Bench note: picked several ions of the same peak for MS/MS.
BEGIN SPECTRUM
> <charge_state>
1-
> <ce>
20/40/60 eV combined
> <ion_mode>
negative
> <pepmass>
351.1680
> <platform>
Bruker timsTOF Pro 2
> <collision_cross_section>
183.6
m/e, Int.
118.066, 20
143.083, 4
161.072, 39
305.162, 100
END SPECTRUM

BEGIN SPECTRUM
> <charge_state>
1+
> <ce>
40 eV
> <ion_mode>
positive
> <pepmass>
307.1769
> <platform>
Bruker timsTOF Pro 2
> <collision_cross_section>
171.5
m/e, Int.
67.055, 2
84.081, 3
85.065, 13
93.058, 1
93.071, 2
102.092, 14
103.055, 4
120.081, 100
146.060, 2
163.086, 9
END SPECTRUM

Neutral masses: 306.1698 from 351.1680 as [M+HCOO]-, 306.1696 from 307.1769 as [M+H]+.
Identify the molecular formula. C15H22N4O3
Peak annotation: from the [M+H]+ precursor, 163.086 C9H11N2O+, 120.081 C8H10N+, 103.055 C8H7+, 102.092 C5H12NO+, 85.065 C5H9O+
Which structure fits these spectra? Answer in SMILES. CC(NC(=O)NCC1CCCO1)c1ccc(NC(N)=O)cc1
